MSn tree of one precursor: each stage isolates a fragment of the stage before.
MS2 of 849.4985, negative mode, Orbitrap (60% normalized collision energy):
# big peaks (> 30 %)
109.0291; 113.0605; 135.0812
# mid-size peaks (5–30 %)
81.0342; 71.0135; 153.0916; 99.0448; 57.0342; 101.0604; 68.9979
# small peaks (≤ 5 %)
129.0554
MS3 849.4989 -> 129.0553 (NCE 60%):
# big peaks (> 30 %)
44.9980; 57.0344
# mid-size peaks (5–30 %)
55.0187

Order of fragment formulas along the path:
C46H73O14- -(C40H64O11)-> C6H9O3-
adduct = [M+HCOO]-
formula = C45H72O12
class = Macrolides and analogues
name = Oligomycin B
smiles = CCC1C=CC=CCC(C)C(O)C(C)(O)C(=O)C(C)C(O)C(C)C(=O)C(C)C(O)C(C)C=CC(=O)OC2C(C)C(CC1)OC1(OC(CC(C)O)C(C)CC1=O)C2C
main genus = Streptomyces
